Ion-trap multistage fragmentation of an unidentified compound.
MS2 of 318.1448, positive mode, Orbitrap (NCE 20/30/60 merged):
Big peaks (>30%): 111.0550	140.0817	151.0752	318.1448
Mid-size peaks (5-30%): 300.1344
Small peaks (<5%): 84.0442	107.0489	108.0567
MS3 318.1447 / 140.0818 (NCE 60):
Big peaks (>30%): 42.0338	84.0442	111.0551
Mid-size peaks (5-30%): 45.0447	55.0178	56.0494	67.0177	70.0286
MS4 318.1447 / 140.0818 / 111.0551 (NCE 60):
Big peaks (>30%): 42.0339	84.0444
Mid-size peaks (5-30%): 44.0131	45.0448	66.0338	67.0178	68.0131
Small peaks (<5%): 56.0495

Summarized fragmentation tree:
C16H20N3O4+, minus C10H10O3 gives C6H10N3O+, minus CH3N gives C5H7N2O+
adduct: [M+H]+
formula: C16H19N3O4
smiles: COc1ccc(CC(=O)NCc2nc(=O)cc(C)[nH]2)cc1OC
